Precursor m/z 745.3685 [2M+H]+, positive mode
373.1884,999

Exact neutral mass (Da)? 372.1798. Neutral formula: C19H24N4O4. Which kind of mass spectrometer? Bruker timsTOF Pro 2. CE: 20 eV. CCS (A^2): 244.0.
